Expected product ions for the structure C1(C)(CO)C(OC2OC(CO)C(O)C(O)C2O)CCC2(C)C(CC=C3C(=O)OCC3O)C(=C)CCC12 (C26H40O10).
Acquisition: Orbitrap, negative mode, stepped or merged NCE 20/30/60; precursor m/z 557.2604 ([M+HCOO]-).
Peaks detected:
ions = [(557.2582, 37), (511.2530, 5), (493.2418, 48), (331.1893, 100), (161.0450, 36), (159.0294, 6), (113.0240, 12), (101.0240, 22), (99.0086, 4), (85.0292, 18), (83.0134, 5), (73.0291, 11), (71.0134, 23), (59.0134, 18), (55.0185, 5), (44.9978, 19)]
